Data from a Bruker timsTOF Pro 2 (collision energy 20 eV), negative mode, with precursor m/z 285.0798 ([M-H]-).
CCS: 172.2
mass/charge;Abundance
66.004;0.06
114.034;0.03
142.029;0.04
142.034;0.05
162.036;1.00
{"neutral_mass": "286.0866", "candidate_formulas": "C14H11FN4O2 (+1.7 ppm), C9H12ClFN8 (+4.6 ppm), C17H10N4O (+5.6 ppm), C9H14N6O3S (+7.9 ppm), C7H16F2N6S2 (+8.7 ppm); 36 CHNOPSFCl formulas within 10 ppm", "formula": "C14H11FN4O2", "rdbe": "11", "smiles": "Cc1cc(NC(=O)c2cc(-c3ccccc3F)on2)[nH]n1"}
